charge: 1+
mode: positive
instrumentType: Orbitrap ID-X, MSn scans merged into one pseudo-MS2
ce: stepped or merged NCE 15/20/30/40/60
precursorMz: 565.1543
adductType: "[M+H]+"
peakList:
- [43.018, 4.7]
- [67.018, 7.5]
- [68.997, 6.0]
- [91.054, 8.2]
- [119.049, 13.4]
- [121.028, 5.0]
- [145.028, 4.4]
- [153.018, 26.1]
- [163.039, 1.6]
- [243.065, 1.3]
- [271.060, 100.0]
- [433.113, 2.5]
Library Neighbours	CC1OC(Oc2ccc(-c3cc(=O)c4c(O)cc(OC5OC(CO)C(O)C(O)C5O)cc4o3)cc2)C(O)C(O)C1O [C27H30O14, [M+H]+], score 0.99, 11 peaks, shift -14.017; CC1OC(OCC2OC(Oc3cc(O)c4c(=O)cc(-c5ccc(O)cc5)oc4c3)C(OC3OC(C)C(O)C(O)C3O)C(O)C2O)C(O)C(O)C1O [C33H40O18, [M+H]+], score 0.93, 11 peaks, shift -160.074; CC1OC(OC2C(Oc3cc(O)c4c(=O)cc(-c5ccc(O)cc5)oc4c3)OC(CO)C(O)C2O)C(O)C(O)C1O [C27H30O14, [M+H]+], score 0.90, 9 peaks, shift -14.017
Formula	C26H28O14
Precursor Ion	C26H29O14+
Fragments	271.060 C15H11O5+; 153.018 C7H5O4+; 119.049 C8H7O+; 68.997 C3HO2+; 67.018 C4H3O+
Diagnostic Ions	153.018 = flavonoid A-ring RDA ion (1,3A+)
Class	Flavonoid glycosides
Np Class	Shikimates and Phenylpropanoids / Flavonoids
Name	apiin
Smiles	O=c1cc(-c2ccc(O)cc2)oc2cc(OC3OC(CO)C(O)C(O)C3OC3OCC(O)(CO)C3O)cc(O)c12
Reported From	Petroselinum crispum, Linum salsoloides, Limonium axillare and others
